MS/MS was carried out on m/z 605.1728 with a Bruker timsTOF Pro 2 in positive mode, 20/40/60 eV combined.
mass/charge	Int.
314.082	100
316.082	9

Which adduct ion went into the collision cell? [2M+Na]+. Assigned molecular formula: C15H17NO3S. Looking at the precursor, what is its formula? C30H34N2NaO6S2+.
